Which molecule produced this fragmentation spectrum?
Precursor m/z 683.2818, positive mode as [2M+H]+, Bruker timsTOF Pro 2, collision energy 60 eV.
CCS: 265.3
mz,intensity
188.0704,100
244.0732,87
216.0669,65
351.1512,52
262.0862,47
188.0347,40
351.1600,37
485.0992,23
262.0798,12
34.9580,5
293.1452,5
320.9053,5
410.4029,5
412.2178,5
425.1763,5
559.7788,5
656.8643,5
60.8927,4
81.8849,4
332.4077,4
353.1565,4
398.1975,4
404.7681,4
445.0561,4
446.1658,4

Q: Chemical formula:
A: C18H19N3O4
Q: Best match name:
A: (cyclopent-3-en-1-yl)methyl 1-(2,3-dihydro-1,4-benzodioxin-6-yl)-5-methyl-1H-1,2,3-triazole-4-carboxylate
Q: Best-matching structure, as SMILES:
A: C1COc2ccc(-n3nnc(C(=O)OCC4CC=CC4)c3C)cc2O1
